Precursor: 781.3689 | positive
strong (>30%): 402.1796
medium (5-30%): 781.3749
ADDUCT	[2M+Na]+
FORMULA	C22H25N3O3
FRAGMENTS	402.1796 C22H25N3NaO3+
INSTRUMENT	Bruker timsTOF Pro 2
COLLISION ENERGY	20 eV
CCS	275.6
